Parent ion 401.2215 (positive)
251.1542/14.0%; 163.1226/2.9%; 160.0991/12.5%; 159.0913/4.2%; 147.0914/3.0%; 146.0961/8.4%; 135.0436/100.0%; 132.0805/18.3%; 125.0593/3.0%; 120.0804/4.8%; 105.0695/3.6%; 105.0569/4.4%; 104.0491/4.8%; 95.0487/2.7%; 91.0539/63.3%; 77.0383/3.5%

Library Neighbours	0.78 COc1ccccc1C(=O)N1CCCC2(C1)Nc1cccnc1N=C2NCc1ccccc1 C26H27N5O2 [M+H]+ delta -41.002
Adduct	[M+H]+
Formula	C26H28N2O2
Fragments	135.0436 C8H7O2+; 132.0805 C9H10N+; 91.0539 C7H7+
Diagnostic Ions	135.0436 = methylenedioxybenzyl or methoxybenzoyl; 91.0539 = benzyl/tropylium; 77.0383 = phenyl
Smiles	COc1ccc(C(=O)CC(c2ccccc2)N2CCN(c3ccccc3)CC2)cc1
Instrument	Orbitrap ID-X
Collision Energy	60% (normalized)
